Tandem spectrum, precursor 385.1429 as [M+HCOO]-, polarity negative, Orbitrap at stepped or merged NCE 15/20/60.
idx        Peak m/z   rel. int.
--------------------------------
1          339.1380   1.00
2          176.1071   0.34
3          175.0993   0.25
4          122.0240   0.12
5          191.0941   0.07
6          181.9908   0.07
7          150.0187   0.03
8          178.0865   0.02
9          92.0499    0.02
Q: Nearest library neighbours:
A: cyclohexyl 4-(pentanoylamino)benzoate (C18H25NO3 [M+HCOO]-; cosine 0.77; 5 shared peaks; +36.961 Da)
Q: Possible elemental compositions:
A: C14H26F2N2OS2 (-2.2 ppm), C22H19F3 (+2.4 ppm), C16H24N2O4S (-2.9 ppm), C20H16N6 (+3.1 ppm), C12H26ClN4O3P (+4.7 ppm); 31 CHNOPSFCl formulas within 5 ppm
Q: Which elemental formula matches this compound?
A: C16H24N2O4S
Q: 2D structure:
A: CC(C)(C)C(=O)Nc1ccc(S(=O)(=O)NCC2CCCO2)cc1
